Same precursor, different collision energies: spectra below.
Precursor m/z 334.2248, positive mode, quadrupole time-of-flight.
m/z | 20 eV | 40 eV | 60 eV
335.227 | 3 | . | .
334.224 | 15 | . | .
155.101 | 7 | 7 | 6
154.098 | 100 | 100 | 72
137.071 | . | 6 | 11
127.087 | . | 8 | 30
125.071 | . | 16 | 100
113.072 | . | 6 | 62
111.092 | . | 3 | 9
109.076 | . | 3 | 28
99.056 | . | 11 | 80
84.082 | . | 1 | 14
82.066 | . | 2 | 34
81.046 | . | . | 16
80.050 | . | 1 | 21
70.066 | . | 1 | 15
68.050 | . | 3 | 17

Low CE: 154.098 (C7H12N3O+) most intense. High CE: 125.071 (C6H9N2O+) most intense.
- Fragmented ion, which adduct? [M+H]+
- Annotate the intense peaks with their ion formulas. 154.098 C7H12N3O+; 137.071 C7H9N2O+; 127.087 C6H11N2O+; 125.071 C6H9N2O+; 113.072 C5H9N2O+; 109.076 C6H9N2+; 99.056 C4H7N2O+; 84.082 C5H10N+
- From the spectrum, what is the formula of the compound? C17H27N5O2
- Give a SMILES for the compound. C1(=O)NCCN1C1CN(CC2CCCOC2c2cnn(CC)c2)C1
